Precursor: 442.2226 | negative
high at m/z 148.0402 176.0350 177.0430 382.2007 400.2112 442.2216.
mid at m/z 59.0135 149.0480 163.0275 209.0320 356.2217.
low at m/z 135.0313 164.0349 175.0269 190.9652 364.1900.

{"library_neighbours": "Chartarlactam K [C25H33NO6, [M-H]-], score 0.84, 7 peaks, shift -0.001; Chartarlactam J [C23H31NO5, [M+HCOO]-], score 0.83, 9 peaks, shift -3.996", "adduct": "[M-H]-", "candidate_formulas": "C21H37F4NS2 (-1.1 ppm), C20H40Cl2FN3S (-1.2 ppm), C25H33NO6 (-2.1 ppm), C17H35ClFN5O5 (-2.7 ppm), C19H38ClNO8 (+2.9 ppm); 48 CHNOPSFCl formulas within 5 ppm", "formula": "C25H33NO6", "class": "Isoindoles and derivatives / Isoindoles", "smiles": "CC(=O)OC1CC2(C)C(CCC(C)C23Cc2c(O)cc4c(c2O3)CNC4=O)C(C)(C)C1O", "name": "Stachyin A", "instrument": "Orbitrap ID-X", "collision_energy": "stepped or merged NCE 20/45/60"}
